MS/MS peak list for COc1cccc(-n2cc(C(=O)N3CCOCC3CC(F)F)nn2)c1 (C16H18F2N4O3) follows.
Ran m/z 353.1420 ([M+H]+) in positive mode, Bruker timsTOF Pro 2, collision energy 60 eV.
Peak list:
High, >30% at m/z 133.053.
Mid, 5-30% at m/z 77.039 [C6H5+] / 92.026 / 104.050 / 105.057 / 107.049 [C7H7O+] / 116.052 [C5H7FNO+] / 119.049 / 130.066 / 131.037 / 131.073 / 132.044 / 146.060 / 147.065 [C7H7N4+] / 159.032 / 161.047.
Collision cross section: 179.9
